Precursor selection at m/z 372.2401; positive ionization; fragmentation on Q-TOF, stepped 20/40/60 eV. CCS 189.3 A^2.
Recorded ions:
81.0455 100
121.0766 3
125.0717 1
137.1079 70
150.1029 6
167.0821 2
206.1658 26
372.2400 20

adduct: [M+H]+
formula: C20H29N5O2
smiles: CC(=O)NCc1cc(OC2CCN(Cc3cnn(C(C)(C)C)c3)C2)ccn1
name: N-{[4-({1-[(1-tert-butyl-1H-pyrazol-4-yl)methyl]pyrrolidin-3-yl}oxy)pyridin-2-yl]methyl}acetamide
